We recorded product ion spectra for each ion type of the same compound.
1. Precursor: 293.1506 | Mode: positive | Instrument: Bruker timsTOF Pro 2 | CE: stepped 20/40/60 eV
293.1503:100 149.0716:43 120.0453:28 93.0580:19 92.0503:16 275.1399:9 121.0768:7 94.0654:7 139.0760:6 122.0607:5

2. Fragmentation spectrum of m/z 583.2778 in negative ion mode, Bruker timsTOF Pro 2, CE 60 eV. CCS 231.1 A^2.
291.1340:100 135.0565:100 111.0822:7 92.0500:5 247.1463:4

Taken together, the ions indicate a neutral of 292.1433 from 293.1506 as [M+H]+, 292.1425 from 583.2778 as [2M-H]-.
{"formula": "C15H20N2O4", "fragments": "from the [M+H]+ precursor, 275.1399 C15H19N2O3+; 149.0716 C8H9N2O+; 120.0453 C7H6NO+; 93.0580 C6H7N+; 92.0503 C6H6N+", "smiles": "Cc1ccc(C(=O)NCC(C(=O)O)C2CCOCC2)cn1"}
